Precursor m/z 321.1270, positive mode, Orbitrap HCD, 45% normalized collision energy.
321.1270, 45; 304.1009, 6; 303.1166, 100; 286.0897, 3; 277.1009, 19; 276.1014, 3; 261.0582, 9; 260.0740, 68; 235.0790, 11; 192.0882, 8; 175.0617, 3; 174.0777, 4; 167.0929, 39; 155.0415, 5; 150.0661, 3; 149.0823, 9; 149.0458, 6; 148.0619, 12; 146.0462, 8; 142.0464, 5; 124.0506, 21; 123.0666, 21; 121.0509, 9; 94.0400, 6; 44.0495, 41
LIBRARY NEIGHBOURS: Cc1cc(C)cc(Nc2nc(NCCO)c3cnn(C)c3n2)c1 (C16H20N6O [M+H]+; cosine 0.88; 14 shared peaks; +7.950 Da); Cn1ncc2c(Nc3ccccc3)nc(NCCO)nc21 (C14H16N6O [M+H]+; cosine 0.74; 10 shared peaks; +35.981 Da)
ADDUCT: [M+H]+
FORMULA: C14H14F2N6O
FRAGMENTS: 303.1166 C14H13F2N6+, 260.0740 C12H8F2N5+, 44.0495 C2H6N+
GROUPS: alcohol; aniline nitrogen; benzene ring; pyrazole; pyrimidine; aryl fluoride
SMILES: Cn1ncc2c(NCCO)nc(Nc3ccc(F)c(F)c3)nc21
NAME: 2-((6-((3,4-difluorophenyl)amino)-1-methyl-1H-pyrazolo[3,4-d]pyrimidin-4-yl)amino)ethanol
